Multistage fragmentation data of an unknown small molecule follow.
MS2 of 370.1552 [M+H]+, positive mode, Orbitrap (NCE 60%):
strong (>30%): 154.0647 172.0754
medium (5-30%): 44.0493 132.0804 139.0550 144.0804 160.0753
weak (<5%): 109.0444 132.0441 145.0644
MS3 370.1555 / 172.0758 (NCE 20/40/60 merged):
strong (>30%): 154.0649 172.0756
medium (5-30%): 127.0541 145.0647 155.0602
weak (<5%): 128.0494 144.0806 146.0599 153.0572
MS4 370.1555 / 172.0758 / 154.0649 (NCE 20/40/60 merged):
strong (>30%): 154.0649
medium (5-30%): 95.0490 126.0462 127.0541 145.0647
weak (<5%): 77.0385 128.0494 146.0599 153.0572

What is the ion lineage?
C20H21FN3O3+, minus C9H11FN2O2 gives C11H10NO+, minus H2O gives C11H8N+
Molecular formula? C20H20FN3O3. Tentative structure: COc1cc(F)cc(CNC(=O)N2CCC3(C2)C(=O)Nc2ccccc23)c1.
